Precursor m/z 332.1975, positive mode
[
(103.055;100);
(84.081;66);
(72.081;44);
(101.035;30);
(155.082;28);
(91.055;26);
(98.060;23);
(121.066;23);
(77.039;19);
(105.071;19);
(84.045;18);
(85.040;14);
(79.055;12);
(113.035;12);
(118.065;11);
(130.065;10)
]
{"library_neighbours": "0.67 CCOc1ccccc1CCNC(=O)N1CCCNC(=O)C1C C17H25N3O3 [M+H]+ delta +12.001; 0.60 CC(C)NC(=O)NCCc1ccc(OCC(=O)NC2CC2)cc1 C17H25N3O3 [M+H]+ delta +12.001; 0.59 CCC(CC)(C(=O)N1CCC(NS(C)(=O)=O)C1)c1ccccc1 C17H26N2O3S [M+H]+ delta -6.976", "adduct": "[M+H]+", "formula": "C18H25N3O3", "fragments": "155.082 C7H11N2O2+; 121.066 C8H9O+; 103.055 C8H7+; 101.035 C3H5N2O2+; 98.060 C5H8NO+; 91.055 C7H7+; 84.081 C5H10N+; 72.081 C4H10N+", "diagnostic_ions": "91.055 = benzyl/tropylium; 77.039 = phenyl", "groups": "amide; urea; benzene ring; morpholine; pyrrolidine", "smiles": "CC1CN(C(=O)NCC(=O)N2CCCC2)CC(c2ccccc2)O1", "instrument": "Bruker timsTOF Pro 2", "collision_energy": "60 eV", "ccs": "188.3"}
